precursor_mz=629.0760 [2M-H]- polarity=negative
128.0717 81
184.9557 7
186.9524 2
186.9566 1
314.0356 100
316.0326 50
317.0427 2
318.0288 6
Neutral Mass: 315.0429
Formula: C14H15Cl2NO3
Fragments: 314.0356 C14H14Cl2NO3-, 184.9557 C8H3Cl2O-, 128.0717 C6H10NO2-
Groups: carboxylic acid, amide, benzene ring, aryl chloride
Name: 1-[2-(3,4-dichlorophenyl)acetamido]cyclopentane-1-carboxylic acid
Smiles: O=C(Cc1ccc(Cl)c(Cl)c1)NC1(C(=O)O)CCCC1
Instrument: Bruker timsTOF Pro 2
Collision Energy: stepped 20/40/60 eV
Ccs: 245.7
